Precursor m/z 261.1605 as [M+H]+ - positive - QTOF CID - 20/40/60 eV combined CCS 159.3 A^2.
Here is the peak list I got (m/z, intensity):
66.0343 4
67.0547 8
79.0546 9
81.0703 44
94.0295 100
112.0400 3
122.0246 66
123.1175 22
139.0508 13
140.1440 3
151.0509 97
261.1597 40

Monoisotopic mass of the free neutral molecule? 260.1525. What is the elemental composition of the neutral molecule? C15H20N2O2. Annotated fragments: 151.0509 C7H7N2O2+; 123.1175 C9H15+; 122.0246 C6H4NO2+; 94.0295 C5H4NO+; 81.0703 C6H9+. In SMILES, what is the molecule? CC1CN(C(=O)c2ncccc2O)C2CCCCC12.
